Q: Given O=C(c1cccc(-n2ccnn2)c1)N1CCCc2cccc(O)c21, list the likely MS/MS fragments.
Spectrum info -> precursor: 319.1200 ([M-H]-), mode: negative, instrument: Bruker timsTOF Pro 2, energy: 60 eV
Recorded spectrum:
strong (>30%): 114.0351 [C8H4N-] 115.0433 [C8H5N-] 120.0461 [C7H6NO-] 144.0459 [C9H6NO-] 146.0607 [C9H8NO-] 148.0764 [C9H10NO-] 174.0565 [C10H8NO2-]
medium (5-30%): 68.0263 [C2H2N3-] 130.0656 [C9H8N-] 131.0382 131.0501 [C9H7O-] 147.0695
